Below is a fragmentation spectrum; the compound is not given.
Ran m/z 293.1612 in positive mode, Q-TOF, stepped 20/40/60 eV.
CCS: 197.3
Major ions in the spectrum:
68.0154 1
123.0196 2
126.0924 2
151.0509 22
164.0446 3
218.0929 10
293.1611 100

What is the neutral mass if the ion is [M+H]+? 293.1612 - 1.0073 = 292.1539 Da.
There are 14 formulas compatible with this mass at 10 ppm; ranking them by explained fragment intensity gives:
C14H20N4O3 +1.3 ppm, 97%
C9H21ClN8O +4.2 ppm, 97%
C11H21FN4O4 -2.6 ppm, 68%
Equal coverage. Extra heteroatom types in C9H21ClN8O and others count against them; C14H20N4O3 stands (+1.3 ppm, RDBE 7).
Fragments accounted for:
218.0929 C11H12N3O2+, loss of C3H9NO
164.0446 C7H6N3O2+, loss of C7H15NO
151.0509 C7H7N2O2+, loss of C7H14N2O
Structural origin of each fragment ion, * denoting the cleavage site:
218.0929 *C1CN(C(=O)c2cc3n(n2)CCCO3)CC1*
164.0446 *N(*)C(=O)c1cc2n(n1)CCCO2
151.0509 *C(=O)c1cc2n(n1)CCCO2
Answer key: (4aS,7aR)-4-methyl-6-{5H,6H,7H-pyrazolo[3,2-b][1,3]oxazine-2-carbonyl}-octahydropyrrolo[3,4-b][1,4]oxazine (C14H20N4O3); SMILES C1C2C(CN1C(=O)c1cc3n(n1)CCCO3)OCCN2C
